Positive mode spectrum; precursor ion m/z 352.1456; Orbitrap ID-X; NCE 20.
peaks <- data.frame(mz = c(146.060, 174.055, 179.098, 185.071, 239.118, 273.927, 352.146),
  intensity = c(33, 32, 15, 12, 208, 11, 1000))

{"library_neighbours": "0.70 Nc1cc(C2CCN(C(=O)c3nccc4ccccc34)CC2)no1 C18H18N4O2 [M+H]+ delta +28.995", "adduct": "[M+H]+", "neutral_mass": "351.1383", "formula": "C20H18FN3O2", "fragments": "239.118 C15H15N2O+; 146.060 C9H8NO+", "name": "2-(3-{[(5-fluoropyridin-2-yl)oxy]methyl}pyrrolidine-1-carbonyl)quinoline", "smiles": "O=C(c1ccc2ccccc2n1)N1CCC(COc2ccc(F)cn2)C1"}
